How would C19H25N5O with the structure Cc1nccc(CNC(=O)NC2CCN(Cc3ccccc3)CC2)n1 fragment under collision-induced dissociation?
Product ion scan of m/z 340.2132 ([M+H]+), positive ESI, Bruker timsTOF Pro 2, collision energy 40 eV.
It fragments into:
s (>30%): 91.0550 | m (5-30%): 107.0612; 124.0878; 150.0670; 174.1284; 217.1344 | w (<5%): 95.0614; 125.0718
CCS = 185.3
